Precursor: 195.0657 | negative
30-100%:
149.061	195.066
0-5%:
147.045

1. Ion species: [M-H]-
2. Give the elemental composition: C10H12O4
3. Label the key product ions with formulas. 149.061 C9H9O2-
4. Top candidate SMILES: O=C(O)C(O)CCc1ccc(O)cc1
5. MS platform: Orbitrap ID-X
6. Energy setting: NCE 20%
